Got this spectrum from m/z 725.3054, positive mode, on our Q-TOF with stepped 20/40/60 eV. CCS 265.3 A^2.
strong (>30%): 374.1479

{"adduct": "[2M+Na]+", "formula": "C20H21N3O3", "fragments": "374.1479 C20H21N3NaO3+"}
